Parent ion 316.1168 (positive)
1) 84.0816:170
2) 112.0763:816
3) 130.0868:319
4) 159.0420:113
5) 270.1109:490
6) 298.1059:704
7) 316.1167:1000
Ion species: [M+H]+. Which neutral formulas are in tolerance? C15H16F3NO3 (+4.1 ppm), C14H18FNO6 (-7.3 ppm), C18H15F2NO2 (+7.7 ppm); 47 CHNOPSFCl formulas within 10 ppm. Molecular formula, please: C15H16F3NO3. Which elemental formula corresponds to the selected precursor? C15H17F3NO3+. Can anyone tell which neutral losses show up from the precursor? H2O (water) to 298.1059; CH2O2 (formic acid (or H2O + CO)) to 270.1109. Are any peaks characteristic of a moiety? 84.0816 = tetrahydropyridinium (piperidine type). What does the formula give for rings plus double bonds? 7. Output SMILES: O=C(O)C1CCCN(C(=O)Cc2ccc(C(F)(F)F)cc2)C1. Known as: 1-{2-[4-(trifluoromethyl)phenyl]acetyl}piperidine-3-carboxylic acid. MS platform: Bruker timsTOF Pro 2. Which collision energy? 20 eV. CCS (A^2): 169.1.
